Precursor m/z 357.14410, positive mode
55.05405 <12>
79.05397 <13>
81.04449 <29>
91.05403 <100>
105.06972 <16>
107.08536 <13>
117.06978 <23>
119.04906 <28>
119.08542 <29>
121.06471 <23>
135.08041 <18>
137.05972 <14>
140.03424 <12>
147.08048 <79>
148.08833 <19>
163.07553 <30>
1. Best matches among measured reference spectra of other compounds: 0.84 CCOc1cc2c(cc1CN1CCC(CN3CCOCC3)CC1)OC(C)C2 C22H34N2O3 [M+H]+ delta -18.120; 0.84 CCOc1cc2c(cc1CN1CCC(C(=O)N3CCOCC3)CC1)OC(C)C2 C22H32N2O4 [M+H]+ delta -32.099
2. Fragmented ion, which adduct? [M+H]+
3. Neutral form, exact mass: 356.1372
4. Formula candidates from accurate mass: C22H25ClS (+0.8 ppm), C19H20N2O5 (-1.1 ppm), C12H25FN4O3S2 (+4.5 ppm); 37 CHNOPSFCl formulas within 5 ppm
5. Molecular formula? C19H20N2O5
6. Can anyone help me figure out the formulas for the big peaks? 163.07553 C10H11O2+; 147.08048 C10H11O+; 119.08542 C9H11+; 119.04906 C8H7O+; 91.05403 C7H7+
7. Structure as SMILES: CCOc1cc2c(cc1CNC(=O)c1cccc(C(=O)O)n1)OC(C)C2
8. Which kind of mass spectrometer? Orbitrap ID-X
9. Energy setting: 60% (normalized)
